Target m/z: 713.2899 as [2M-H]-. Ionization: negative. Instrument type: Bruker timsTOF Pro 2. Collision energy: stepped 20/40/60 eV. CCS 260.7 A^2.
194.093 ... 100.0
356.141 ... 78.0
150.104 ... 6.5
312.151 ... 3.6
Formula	C19H20FN3O3
Fragments	356.141 C19H19FN3O3-, 312.151 C18H19FN3O-, 194.093 C9H12N3O2-, 150.104 C8H12N3-
Smiles	O=C(O)c1cn[nH]c1C1CCCCN1C(=O)CC=Cc1cccc(F)c1
